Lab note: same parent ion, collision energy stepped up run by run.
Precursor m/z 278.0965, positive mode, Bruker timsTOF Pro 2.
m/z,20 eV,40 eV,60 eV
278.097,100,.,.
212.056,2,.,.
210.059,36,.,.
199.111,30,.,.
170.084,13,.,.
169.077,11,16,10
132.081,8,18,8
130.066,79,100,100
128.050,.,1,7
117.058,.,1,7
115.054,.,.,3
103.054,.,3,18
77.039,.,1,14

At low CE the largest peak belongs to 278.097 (C13H16N3O2S+); by high CE, 130.066 (C9H8N+) is largest.
Identify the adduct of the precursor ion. [M+H]+. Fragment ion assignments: 210.059 C10H12NO2S+; 199.111 C12H13N3+; 170.084 C11H10N2+; 169.077 C11H9N2+; 132.081 C9H10N+; 130.066 C9H8N+; 103.054 C8H7+; 77.039 C6H5+. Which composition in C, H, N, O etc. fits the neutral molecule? C13H15N3O2S. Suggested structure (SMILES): CS(=O)(=O)N1CC(n2ccnc2)Cc2ccccc21.
